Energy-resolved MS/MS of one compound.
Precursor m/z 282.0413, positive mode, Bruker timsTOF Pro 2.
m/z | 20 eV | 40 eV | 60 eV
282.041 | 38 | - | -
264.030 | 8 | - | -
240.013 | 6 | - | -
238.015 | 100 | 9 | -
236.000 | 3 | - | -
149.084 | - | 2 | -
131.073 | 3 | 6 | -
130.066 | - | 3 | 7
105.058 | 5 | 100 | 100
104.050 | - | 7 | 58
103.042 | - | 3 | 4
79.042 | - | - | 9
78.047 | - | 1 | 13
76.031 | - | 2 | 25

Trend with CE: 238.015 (C8H7F3NO2S+) dominant early, 105.058 (C7H7N+) dominant late.
adduct: [M+H]+
formula: C10H10F3NO3S
smiles: O=S(=O)(c1ccc(N2CC(O)C2)cc1)C(F)(F)F
name: 1-(4-trifluoromethanesulfonylphenyl)azetidin-3-ol
